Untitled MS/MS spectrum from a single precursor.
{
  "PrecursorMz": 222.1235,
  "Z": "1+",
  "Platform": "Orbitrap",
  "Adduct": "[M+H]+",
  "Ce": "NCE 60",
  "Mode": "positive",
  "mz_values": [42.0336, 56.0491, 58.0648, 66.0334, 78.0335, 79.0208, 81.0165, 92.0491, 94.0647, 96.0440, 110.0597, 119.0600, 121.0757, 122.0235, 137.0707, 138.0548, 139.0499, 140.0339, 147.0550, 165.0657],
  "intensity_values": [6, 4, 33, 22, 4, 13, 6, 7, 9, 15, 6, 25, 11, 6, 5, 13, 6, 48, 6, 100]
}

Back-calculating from [M+H]+, 222.1235 - 1.0073 yields a neutral mass of 221.1162 Da.
At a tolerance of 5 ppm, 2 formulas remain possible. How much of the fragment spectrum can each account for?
C11H15N3O2 -0.9 ppm, 80%
C6H16ClN7 +3.0 ppm, 14%
The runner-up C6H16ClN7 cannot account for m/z 119.0600, which C11H15N3O2 explains as C7H7N2+.
Preferred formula C11H15N3O2 -- -0.9 ppm, RDBE 6, strongest fragment support.
Product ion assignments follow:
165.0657 C8H9N2O2+, loss of C3H7N
147.0550 C8H7N2O+, loss of C3H9NO
139.0499 C6H7N2O2+, loss of C5H9N
122.0235 C6H4NO2+, loss of C5H12N2
121.0757 C7H9N2+, loss of C4H7NO2
119.0600 C7H7N2+, loss of C4H9NO2
96.0440 C5H6NO+, loss of C6H10N2O
66.0334 C4H4N+, loss of C7H12N2O2
58.0648 C3H8N+, loss of C8H8N2O2
Formula C11H15N3O2 - structure CN1CCN(c2cc(C(=O)O)ccn2)CC1.
